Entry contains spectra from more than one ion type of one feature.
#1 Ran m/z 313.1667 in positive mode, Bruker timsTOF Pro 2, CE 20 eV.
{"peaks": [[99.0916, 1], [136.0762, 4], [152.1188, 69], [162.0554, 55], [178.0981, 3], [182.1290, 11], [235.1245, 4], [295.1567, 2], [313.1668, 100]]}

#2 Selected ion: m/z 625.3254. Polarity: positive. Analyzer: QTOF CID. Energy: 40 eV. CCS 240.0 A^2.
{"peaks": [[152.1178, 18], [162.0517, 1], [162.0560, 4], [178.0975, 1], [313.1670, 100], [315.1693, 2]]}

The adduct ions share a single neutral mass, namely 312.1594 from 313.1667 as [M+H]+, 312.1591 from 625.3254 as [2M+H]+.
1. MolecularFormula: C17H20N4O2
2. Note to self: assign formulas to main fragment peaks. from the [M+H]+ precursor, 178.0981 C9H12N3O+; 162.0554 C9H8NO2+; 152.1188 C8H14N3+; 136.0762 C8H10NO+
3. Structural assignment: O=C(c1ccc(C2CC2)nc1O)N1CCCC(c2ccn[nH]2)C1
4. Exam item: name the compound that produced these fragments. 6-cyclopropyl-3-[3-(1H-pyrazol-5-yl)piperidine-1-carbonyl]pyridin-2-ol
